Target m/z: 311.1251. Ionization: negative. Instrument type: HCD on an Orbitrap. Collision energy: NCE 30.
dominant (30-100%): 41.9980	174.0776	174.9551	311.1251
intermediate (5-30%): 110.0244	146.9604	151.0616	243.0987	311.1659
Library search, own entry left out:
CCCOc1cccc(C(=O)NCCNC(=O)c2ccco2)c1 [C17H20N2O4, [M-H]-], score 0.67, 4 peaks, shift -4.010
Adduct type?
[M-H]-
Possible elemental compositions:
C14H20N2O6 (+0.8 ppm), C12H22F2N2O3S (+1.5 ppm), C8H21FN8S2 (+2.9 ppm), C15H16N6O2 (-3.5 ppm), C15H18F6 (+3.5 ppm); 21 CHNOPSFCl formulas within 5 ppm
Candidate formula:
C15H16N6O2
Class-specific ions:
41.9980 = cyanate
Assigned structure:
Cc1nccn1-c1cc(NCCNC(=O)c2ccco2)ncn1
